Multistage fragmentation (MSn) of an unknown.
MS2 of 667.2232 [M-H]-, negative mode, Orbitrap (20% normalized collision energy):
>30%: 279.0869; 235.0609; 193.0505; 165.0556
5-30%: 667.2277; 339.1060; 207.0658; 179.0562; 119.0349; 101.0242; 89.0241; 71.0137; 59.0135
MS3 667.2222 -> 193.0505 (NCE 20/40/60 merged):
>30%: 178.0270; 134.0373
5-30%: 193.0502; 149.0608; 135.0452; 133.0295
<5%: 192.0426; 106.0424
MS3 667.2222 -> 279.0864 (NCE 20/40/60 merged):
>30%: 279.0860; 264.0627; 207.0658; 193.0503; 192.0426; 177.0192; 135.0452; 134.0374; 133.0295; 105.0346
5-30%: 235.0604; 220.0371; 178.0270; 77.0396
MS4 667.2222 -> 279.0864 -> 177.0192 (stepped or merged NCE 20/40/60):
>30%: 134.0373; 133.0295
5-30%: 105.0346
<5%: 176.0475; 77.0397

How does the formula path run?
C31H39O16- -(C21H30O12)-> C10H9O4-
C31H39O16- -(C17H24O10)-> C14H15O6- -(C5H10O2)-> C9H5O4-
MolecularFormula:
C31H40O16
What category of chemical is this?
Terpene glycosides
What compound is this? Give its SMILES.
COc1ccc(C=CC(=O)OC2C(C)OC(OC3C=C(CO)C4C(OC5OC(CO)C(O)C(O)C5O)OC=CC34)C(O)C2O)cc1O
Can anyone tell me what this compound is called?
Scropheanoside I
